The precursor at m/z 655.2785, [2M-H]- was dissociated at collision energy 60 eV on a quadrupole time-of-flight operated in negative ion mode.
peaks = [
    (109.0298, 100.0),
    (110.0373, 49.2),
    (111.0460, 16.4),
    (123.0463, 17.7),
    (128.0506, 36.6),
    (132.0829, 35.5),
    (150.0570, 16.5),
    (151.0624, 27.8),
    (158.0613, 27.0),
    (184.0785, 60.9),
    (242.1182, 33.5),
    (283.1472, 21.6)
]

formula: C18H20N2O4
fragments: 184.0785 C12H10NO-, 132.0829 C9H10N-, 128.0506 C9H6N-
smiles: Cc1noc(C)c1C(C)C(=O)N1CCC(C(=O)O)c2ccccc21
